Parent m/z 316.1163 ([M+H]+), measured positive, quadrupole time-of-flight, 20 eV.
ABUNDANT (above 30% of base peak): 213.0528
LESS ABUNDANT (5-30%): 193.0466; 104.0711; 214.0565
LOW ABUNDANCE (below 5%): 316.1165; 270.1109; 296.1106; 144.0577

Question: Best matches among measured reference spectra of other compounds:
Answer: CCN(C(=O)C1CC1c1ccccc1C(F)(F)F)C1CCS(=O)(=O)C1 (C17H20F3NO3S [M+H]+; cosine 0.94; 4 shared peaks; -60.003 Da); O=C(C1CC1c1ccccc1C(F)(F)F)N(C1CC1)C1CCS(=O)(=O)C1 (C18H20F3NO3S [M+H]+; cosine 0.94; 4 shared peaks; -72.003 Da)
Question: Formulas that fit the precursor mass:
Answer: C15H16F3NO3 (+2.5 ppm), C12H21Cl2F2N3 (+3.1 ppm), C12H23ClFNO3S (+6.0 ppm), C10H14F5N5O (-9.0 ppm), C18H13N5O (-9.5 ppm); 48 CHNOPSFCl formulas within 10 ppm
Question: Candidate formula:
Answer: C15H16F3NO3
Question: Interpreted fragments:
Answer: 270.1109 C14H15F3NO+; 213.0528 C11H8F3O+; 104.0711 C4H10NO2+
Question: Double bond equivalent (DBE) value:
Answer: 7
Question: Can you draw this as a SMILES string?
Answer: C(=O)(O)C(C)N(C)C(=O)C1CC1c1ccccc1C(F)(F)F
Question: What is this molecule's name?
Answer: 2-(N-methyl-1-{2-[2-(trifluoromethyl)phenyl]cyclopropyl}formamido)propanoic acid
